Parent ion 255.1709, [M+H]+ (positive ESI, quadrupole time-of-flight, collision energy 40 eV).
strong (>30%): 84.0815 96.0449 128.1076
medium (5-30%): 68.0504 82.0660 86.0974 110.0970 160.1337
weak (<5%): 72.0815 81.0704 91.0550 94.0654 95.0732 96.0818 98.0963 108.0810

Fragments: 128.1076 C7H14NO+; 96.0449 C5H6NO+; 84.0815 C5H10N+
Formula: C13H22N2O3
Groups: methoxy, tertiary amine, morpholine
Smiles: COCC1CN(Cc2cnoc2C)CC(C)(C)O1
Name: 6-(methoxymethyl)-2,2-dimethyl-4-[(5-methyl-1,2-oxazol-4-yl)methyl]morpholine
